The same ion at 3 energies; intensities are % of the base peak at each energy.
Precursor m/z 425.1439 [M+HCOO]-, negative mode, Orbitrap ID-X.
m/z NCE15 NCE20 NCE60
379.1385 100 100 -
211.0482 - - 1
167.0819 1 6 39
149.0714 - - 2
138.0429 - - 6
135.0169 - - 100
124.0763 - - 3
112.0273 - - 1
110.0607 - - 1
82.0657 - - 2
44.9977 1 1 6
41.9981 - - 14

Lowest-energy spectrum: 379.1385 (C18H18F3N4O2-) on top. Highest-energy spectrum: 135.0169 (C4H2F3N2-) on top.
{"fragments": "379.1385 C18H18F3N4O2-; 167.0819 C8H11N2O2-; 135.0169 C4H2F3N2-; 41.9981 CNO-", "formula": "C18H19F3N4O2", "smiles": "CNC(=O)C1(NC(=O)c2cccc(-n3nccc3C(F)(F)F)c2)CCCC1"}
